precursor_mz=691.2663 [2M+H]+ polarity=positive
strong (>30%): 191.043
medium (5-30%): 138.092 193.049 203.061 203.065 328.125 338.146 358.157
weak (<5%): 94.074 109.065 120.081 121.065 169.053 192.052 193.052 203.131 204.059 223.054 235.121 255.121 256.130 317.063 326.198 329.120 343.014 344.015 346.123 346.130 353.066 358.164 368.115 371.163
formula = C15H18F3N3O3
groups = carboxylic acid; amide; piperidine; pyrazole; trifluoromethyl
smiles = Cc1nn(CC(F)(F)F)cc1C(=O)N1CCC2(CC1)CC2C(=O)O
instrument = Bruker timsTOF Pro 2
collision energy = 60 eV
ccs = 242.4
